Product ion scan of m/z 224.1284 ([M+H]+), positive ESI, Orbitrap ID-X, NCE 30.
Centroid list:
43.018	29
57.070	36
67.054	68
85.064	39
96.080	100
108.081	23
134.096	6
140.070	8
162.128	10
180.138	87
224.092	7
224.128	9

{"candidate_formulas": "C12H17NO3 (+1.3 ppm), C10H19F2NS (+2.2 ppm), C9H18FNO4 (-3.9 ppm)", "formula": "C12H17NO3", "fragments": "180.138 C11H18NO+; 96.080 C6H10N+; 85.064 C5H9O+; 67.054 C5H7+; 57.070 C4H9+", "diagnostic_ions": "57.070 = butyl cation", "groups": "carboxylic acid", "smiles": "Cc1cc(C(=O)O)c(C)n1C1CCCOC1"}
